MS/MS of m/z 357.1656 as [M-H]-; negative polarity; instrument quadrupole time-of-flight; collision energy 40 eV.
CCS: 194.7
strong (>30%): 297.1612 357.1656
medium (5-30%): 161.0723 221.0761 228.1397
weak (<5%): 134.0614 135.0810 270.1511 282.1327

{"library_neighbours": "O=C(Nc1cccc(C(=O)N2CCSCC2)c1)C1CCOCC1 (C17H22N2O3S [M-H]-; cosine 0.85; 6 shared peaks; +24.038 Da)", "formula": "C20H26N2O2S", "fragments": "297.1612 C18H21N2O2-; 228.1397 C15H18NO-; 221.0761 C11H13N2OS-; 161.0723 C9H9N2O-", "smiles": "O=C(CC1CC2CCC1C2)Nc1cccc(C(=O)N2CCSCC2)c1"}
